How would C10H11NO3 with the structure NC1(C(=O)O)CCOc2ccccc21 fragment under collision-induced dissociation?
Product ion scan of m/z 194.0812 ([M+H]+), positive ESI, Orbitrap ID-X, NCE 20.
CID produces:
119.0492 0.030 = C8H7O+
121.0649 0.127 = C8H9O+
131.0493 0.066 = C9H7O+
147.0441 0.598 = C9H7O2+
149.0599 0.152 = C9H9O2+
159.0442 0.147 = C10H7O2+
177.0549 1.000 = C10H9O3+
